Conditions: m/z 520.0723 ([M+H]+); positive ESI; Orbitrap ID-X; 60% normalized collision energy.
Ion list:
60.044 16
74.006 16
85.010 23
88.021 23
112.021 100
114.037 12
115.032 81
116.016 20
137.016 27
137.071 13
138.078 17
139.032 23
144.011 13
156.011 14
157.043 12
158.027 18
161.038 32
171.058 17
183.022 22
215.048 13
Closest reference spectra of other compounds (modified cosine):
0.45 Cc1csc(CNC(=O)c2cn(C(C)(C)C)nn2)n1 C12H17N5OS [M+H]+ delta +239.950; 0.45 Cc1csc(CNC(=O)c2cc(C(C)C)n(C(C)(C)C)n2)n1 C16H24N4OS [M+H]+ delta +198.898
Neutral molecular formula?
C16H21N7O7S3
Which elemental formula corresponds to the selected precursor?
C16H22N7O7S3+
Give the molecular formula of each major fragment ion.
161.038 C5H9N2O2S+; 137.016 C6H5N2S+; 115.032 C4H7N2S+; 112.021 C5H6NS+; 85.010 C4H5S+
Which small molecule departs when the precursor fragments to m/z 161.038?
C11H13N5O5S2
Compound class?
Lactams / Beta lactams
Identify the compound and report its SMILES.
COC1(NC(=O)CSCC(N)C(=O)O)C(=O)N2C(C(=O)O)=C(CSc3nnnn3C)CSC21
Which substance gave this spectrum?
Cefminox
